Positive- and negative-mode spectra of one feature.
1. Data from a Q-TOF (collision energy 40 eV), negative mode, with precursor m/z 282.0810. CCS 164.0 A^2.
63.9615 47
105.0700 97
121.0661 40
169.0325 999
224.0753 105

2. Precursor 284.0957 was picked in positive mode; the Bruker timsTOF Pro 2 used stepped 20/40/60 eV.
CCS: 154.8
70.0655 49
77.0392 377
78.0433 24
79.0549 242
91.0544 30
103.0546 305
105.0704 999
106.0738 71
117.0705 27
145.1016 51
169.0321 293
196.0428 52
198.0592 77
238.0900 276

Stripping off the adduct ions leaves 283.0883 from 282.0810 as [M-H]-; 283.0884 from 284.0957 as [M+H]+.
From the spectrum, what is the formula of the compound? C13H17NO4S. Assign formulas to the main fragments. from the [M+H]+ precursor, 238.0900 C12H16NO2S+, 169.0321 C8H9O2S+, 105.0704 C8H9+, 103.0546 C8H7+, 77.0392 C6H5+. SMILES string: C=CCN(CC(=O)O)S(=O)(=O)c1ccccc1CC.
